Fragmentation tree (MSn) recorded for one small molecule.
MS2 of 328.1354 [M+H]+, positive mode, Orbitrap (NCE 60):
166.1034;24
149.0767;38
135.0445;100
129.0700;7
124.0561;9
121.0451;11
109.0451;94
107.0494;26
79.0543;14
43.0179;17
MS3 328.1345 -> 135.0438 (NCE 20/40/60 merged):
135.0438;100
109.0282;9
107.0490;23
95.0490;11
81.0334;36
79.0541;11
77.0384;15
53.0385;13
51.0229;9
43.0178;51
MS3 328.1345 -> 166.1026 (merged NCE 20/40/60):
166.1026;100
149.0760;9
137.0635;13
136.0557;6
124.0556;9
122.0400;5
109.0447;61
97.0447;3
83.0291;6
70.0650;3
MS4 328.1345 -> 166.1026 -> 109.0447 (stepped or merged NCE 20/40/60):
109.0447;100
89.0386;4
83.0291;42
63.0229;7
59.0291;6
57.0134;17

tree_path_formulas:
C19H19FNO3+ -(C11H12FNO)-> C8H7O2+
C19H19FNO3+ -(C9H6O3)-> C10H13FN+ -(C3H7N)-> C7H6F+
Elemental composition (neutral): C19H18FNO3. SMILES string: O=C(NCC1(c2ccc(F)cc2)CC1)C1COc2ccccc2O1.
